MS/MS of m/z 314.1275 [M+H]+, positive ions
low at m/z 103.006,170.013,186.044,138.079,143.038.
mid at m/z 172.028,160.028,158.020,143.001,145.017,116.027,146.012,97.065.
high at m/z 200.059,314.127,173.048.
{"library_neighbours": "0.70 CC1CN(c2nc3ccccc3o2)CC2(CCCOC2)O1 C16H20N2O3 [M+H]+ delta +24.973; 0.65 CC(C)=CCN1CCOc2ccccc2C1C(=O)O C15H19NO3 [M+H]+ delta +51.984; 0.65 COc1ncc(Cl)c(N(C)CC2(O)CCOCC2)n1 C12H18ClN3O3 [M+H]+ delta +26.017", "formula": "C14H20ClN3O3", "precursor_ion": "C14H21ClN3O3+", "fragments": "200.059 C8H11ClN3O+; 172.028 C6H7ClN3O+; 160.028 C5H7ClN3O+; 145.017 C5H6ClN2O+; 143.001 C5H4ClN2O+", "smiles": "COc1ncc(Cl)c(N2CC(C)OC3(CCCOC3)C2)n1", "name": "4-(5-chloro-2-methoxypyrimidin-4-yl)-2-methyl-1,8-dioxa-4-azaspiro[5.5]undecane", "instrument": "Bruker timsTOF Pro 2", "collision_energy": "40 eV", "ccs": "167.2"}
